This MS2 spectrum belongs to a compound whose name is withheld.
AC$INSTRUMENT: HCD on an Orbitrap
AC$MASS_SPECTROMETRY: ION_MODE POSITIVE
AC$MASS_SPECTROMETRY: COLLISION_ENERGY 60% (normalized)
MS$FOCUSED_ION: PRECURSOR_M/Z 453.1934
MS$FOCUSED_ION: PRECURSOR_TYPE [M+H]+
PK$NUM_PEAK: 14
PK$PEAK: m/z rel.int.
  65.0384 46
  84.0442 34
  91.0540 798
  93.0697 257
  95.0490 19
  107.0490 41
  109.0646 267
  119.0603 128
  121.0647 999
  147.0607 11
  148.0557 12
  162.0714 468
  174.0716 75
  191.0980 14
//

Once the [M+H]+ adduct is accounted for, M = 453.1934 - 1.0073 = 452.1861 Da.
Formula: C24H25FN4O4, +0.3 ppm, RDBE 14 (one of 108 candidates at 5 ppm).
Peak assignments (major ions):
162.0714 C10H9FN+, loss of C14H17N3O4
121.0647 C8H9O+, loss of C16H17FN4O3
109.0646 C7H9O+, loss of C17H17FN4O3
93.0697 C7H9+, loss of C17H17FN4O4
91.0540 C7H7+, loss of C17H19FN4O4; benzyl/tropylium
Answer: C24H25FN4O4, C(Cc1c[nH]c2ccc(F)cc12)NC(=O)CCC1NC(=O)N(Cc2ccccc2OC)C1=O
